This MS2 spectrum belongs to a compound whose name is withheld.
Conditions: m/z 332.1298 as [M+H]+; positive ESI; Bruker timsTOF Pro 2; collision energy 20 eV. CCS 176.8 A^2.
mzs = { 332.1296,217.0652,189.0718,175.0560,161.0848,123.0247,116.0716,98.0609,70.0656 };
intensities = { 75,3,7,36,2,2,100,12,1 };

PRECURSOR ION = C18H19FNO4+
FORMULA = C18H18FNO4
GROUPS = carboxylic acid; amide; benzene ring; pyrrolidine; furan; aryl fluoride
SMILES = O=C(O)C1CCN(C(=O)CCc2ccc(-c3ccccc3F)o2)C1
